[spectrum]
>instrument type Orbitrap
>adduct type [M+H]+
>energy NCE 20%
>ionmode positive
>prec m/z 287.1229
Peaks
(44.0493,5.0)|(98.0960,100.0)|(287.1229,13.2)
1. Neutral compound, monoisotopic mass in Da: 286.1151
2. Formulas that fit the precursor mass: C13H19FN2O2S (+1.7 ppm), C11H24FO3PS (-4.0 ppm), C18H16F2O (-4.5 ppm); 17 CHNOPSFCl formulas within 5 ppm
3. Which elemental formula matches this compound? C13H19FN2O2S
4. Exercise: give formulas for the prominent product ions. 98.0960 C6H12N+, 44.0493 C2H6N+
5. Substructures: secondary amine, sulfonamide, benzene ring, aryl fluoride
6. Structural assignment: C1CC(N(C)S(=O)(=O)c2cccc(F)c2)CCCN1
